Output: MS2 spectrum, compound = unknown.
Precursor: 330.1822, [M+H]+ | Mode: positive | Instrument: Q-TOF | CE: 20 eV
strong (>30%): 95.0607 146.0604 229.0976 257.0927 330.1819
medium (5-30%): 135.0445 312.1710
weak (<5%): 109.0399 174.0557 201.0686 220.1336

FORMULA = C18H23N3O3
SMILES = Cc1ccc(OCc2nc(C3CC3)no2)c(C(=O)NCC(C)C)c1
